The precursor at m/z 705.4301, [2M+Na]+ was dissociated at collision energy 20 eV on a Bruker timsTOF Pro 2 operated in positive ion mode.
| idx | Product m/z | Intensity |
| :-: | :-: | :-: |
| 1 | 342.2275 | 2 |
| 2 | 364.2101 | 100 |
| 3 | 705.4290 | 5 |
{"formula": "C18H31NO5", "fragments": "364.2101 C18H31NNaO5+", "rdbe": "4"}
